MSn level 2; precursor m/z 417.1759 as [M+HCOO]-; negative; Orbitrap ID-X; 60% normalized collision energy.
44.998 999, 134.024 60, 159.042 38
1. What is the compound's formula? C17H23F3N4O2
2. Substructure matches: urea, benzene ring, piperidine, trifluoromethyl
3. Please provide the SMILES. NC(=O)NCC1CCCN(C(=O)NCCc2ccccc2C(F)(F)F)C1
